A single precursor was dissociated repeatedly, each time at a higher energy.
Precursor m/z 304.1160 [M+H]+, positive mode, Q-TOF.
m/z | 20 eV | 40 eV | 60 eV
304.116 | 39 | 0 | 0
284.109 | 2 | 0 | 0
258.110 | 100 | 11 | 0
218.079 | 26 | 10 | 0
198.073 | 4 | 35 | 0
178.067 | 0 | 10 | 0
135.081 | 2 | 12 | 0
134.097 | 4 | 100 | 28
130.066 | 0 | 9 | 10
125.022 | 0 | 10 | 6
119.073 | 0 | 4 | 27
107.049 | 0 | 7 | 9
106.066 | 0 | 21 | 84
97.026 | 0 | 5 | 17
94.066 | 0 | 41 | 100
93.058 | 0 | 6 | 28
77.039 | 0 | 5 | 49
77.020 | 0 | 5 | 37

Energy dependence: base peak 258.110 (C13H15F3NO+) at low CE -> 94.066 (C6H8N+) at high CE.
Formula: C14H16F3NO3. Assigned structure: CC(C)(C(=O)O)c1ccc(NC(=O)CCC(F)(F)F)cc1.
